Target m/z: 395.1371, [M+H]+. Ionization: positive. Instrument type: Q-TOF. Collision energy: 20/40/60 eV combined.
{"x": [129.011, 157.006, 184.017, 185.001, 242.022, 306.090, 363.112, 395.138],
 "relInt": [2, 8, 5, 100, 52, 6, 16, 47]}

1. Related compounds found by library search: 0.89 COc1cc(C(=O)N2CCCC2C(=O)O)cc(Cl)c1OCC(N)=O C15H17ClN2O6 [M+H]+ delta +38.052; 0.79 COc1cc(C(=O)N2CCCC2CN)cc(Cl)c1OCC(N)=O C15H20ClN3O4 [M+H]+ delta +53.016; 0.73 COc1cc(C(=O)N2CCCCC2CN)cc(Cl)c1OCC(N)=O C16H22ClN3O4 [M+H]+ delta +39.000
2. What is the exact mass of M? 394.1295
3. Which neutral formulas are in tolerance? C19H23ClN2O5 (+0.7 ppm), C21H22N4S2 (+3.1 ppm), C14H20F6N2O4 (-7.4 ppm), C11H17F3N10OS (+9.8 ppm); 157 CHNOPSFCl formulas within 10 ppm
4. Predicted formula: C19H23ClN2O5
5. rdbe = 9
6. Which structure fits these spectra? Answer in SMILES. COc1cc(C(=O)N2CC3CC4CC3C2C4OC)cc(Cl)c1OCC(N)=O
